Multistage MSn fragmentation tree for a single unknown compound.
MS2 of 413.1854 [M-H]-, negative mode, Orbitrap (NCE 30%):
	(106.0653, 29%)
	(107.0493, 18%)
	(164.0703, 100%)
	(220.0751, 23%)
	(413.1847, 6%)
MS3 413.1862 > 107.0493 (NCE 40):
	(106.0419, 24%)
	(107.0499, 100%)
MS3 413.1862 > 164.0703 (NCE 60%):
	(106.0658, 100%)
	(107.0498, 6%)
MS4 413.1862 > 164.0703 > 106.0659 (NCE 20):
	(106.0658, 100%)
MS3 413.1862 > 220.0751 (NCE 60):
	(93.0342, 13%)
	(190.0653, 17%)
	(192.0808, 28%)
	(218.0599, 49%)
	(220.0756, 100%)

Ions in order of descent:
C26H25N2O3- -(C19H18N2O2)-> C7H7O-
C26H25N2O3- -(C11H15NO2)-> C15H10NO-
formula: C26H26N2O3
smiles: COc1ccc(C(CNC(=O)COc2ccccc2C)c2c[nH]c3ccccc23)cc1
